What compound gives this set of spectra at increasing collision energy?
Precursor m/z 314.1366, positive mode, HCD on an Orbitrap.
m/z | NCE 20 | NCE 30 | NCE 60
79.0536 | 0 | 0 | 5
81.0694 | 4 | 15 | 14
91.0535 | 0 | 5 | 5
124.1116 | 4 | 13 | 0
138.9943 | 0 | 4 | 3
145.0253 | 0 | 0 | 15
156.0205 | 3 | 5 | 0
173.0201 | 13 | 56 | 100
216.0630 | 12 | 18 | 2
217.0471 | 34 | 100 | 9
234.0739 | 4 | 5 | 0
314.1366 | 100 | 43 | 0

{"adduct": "[M+H]+", "fragments": "217.0471 C10H8F3O2+, 216.0630 C10H9F3NO+, 145.0253 C7H4F3+, 124.1116 C8H14N+, 81.0694 C6H9+", "formula": "C16H18F3NO2", "smiles": "O=C(c1ccc(C(F)(F)F)cc1)N1CCOC2CCCCC21"}
